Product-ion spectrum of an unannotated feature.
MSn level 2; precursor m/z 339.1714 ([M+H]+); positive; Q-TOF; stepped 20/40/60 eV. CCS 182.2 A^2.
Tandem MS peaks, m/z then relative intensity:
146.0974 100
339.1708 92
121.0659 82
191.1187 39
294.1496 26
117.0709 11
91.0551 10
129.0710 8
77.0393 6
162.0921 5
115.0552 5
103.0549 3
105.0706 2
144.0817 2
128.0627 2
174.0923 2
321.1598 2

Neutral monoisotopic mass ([M+H]+): 339.1714 - 1.0073 = 338.1641 Da
Mass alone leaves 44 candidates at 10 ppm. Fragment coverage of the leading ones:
C13H22N8OS +1.2 ppm, 100%
C20H22N2O3 +3.2 ppm, 100%
C15H23ClN6O +5.7 ppm, 100%
C14H23N6O2P +6.2 ppm, 100%
Coverage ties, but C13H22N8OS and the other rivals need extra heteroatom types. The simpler C20H22N2O3 is right (+3.2 ppm; RDBE 11).
Peak-by-peak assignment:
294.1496 C19H20NO2+, loss of formamide (or NH3 + CO) (CH3NO)
191.1187 C11H15N2O+, loss of C9H8O2
162.0921 C10H12NO+, loss of C10H11NO2
146.0974 C10H12N+, loss of C10H11NO3
129.0710 C10H9+, loss of C10H14N2O3
121.0659 C8H9O+, loss of C12H14N2O2
117.0709 C9H9+, loss of C11H14N2O3
91.0551 C7H7+, loss of C13H16N2O3; benzyl/tropylium
77.0393 C6H5+, loss of C14H18N2O3; phenyl
These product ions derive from c1cccc(C2(C(N)=O)CCN(C(=O)Cc3ccc(O)cc3C)C2)c1, molecular formula C20H22N2O3.
